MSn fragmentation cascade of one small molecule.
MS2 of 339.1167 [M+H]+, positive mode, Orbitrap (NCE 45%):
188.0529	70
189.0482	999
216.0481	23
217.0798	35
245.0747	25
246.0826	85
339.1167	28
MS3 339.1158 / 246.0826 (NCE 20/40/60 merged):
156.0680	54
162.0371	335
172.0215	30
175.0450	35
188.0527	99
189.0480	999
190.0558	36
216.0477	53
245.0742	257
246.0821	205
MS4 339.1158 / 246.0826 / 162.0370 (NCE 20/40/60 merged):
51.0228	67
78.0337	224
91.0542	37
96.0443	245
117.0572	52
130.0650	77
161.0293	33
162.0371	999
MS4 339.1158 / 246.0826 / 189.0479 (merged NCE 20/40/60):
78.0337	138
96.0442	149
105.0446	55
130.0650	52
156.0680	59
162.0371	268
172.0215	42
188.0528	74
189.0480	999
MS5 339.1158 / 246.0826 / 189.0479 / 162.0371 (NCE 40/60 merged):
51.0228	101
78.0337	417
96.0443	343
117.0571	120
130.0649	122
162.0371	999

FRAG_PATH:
C19H19N2O2S+, minus C6H5O gives C13H14N2OS+, minus C4H6NO gives C9H8NS+
C19H19N2O2S+, minus C6H5O gives C13H14N2OS+, minus C3H5O gives C10H9N2S+, minus CHN gives C9H8NS+
Composition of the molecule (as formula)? C19H18N2O2S. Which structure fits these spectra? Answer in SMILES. CC(Oc1ccccc1)C(=O)NCc1ccnc(-c2ccsc2)c1.
